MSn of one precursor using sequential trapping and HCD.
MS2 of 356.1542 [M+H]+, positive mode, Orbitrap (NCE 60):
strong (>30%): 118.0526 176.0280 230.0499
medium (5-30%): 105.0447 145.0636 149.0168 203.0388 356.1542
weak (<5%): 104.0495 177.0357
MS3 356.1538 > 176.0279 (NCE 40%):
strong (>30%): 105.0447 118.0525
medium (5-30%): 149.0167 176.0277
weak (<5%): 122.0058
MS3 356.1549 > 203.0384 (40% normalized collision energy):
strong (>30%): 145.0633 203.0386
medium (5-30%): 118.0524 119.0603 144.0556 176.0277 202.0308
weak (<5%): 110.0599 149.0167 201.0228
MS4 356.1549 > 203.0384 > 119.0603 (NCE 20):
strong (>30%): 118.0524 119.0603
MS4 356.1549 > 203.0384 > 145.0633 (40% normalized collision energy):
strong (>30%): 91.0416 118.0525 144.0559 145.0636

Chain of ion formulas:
C18H22N5OS+ -(C9H15NO)-> C9H7N4S+
FORMULA: C18H21N5OS
SMILES: c1cncc(-c2cn3nc(N4CCOC5(CCCCC5)C4)sc3n2)c1
